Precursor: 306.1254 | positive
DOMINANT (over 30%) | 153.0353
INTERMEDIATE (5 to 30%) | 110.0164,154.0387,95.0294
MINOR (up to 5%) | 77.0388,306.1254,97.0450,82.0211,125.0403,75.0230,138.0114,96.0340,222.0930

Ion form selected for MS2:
[M+H]+
Which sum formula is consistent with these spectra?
C15H16FN3O3
Is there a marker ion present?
77.0388 = phenyl
Structure, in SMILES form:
COc1ccc(C(=O)N2CCCC2c2noc(C)n2)c(F)c1
Instrument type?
Bruker timsTOF Pro 2
Which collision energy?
20/40/60 eV combined
Collision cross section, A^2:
164.8
